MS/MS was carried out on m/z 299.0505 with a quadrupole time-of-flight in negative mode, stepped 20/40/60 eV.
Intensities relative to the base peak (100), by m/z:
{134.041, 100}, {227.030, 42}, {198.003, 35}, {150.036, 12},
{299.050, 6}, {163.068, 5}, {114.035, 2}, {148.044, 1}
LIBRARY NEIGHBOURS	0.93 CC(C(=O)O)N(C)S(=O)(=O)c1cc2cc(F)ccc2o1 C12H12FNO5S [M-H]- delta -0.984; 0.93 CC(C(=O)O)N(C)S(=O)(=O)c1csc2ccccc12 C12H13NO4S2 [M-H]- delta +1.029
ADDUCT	[M-H]-
NEUTRAL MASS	300.0580
FORMULA	C12H13FN2O4S
FRAGMENTS	227.030 C9H8FN2O2S-; 198.003 C8H5FNO2S-; 134.041 C8H5FN-
SMILES	Cc1cc(F)cc(C#N)c1S(=O)(=O)N(C)C(C)C(=O)O
